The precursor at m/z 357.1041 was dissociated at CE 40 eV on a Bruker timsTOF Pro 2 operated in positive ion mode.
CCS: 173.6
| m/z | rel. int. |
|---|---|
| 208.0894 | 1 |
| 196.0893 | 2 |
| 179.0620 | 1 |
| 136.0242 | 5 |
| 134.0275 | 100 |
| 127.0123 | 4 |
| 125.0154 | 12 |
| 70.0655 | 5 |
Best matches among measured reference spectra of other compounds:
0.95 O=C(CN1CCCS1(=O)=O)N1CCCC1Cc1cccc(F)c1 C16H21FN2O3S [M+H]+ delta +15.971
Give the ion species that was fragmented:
[M+H]+
What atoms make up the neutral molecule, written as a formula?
C16H21ClN2O3S
Annotated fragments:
134.0275 C4H8NO2S+; 125.0154 C7H6Cl+; 70.0655 C4H8N+
Which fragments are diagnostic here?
125.0154 = chlorobenzyl; 70.0655 = pyrrolinium (proline/pyrrolidine immonium)
Detected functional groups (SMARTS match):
amide; sulfonamide; benzene ring; pyrrolidine; aryl chloride
Output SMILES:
C1CN(CC(=O)N2CCCC2Cc2ccccc2Cl)S(=O)(=O)C1
Substance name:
2-(2-{2-[(2-chlorophenyl)methyl]pyrrolidin-1-yl}-2-oxoethyl)-1lambda6,2-thiazolidine-1,1-dione
